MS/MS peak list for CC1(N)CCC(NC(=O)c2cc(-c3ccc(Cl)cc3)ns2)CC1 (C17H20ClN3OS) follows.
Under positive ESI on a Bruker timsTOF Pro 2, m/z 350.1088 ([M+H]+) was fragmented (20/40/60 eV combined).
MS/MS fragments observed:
+++ [30-100%]: 95.086 [C7H11+]	333.083 [C17H18ClN2OS+]
++ [5-30%]: 67.055 [C5H7+]	93.071 [C7H9+]	195.999 [C9H7ClNS+]	221.978 [C10H5ClNOS+]	239.005 [C10H8ClN2OS+]	350.110 [C17H21ClN3OS+]
+ [0-5%]: 116.050	160.022 [C9H6NS+]	193.984 [C9H5ClNS+]
Ion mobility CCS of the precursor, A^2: 193.4
